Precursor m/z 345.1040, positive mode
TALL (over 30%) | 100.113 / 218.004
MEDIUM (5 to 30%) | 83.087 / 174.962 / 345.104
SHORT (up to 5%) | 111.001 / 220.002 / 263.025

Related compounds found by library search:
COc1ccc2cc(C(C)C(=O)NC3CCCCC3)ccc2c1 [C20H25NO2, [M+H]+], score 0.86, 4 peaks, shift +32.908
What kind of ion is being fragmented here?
[M+H]+
Molecular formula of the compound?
C15H21ClN2O3S
From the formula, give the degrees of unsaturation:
6
Annotated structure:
C(C)(C)C1(NC(=O)C(C)NS(=O)(=O)c2ccc(Cl)cc2)CC1
Which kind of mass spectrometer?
Bruker timsTOF Pro 2
CE:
20 eV
Collision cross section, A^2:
179.9
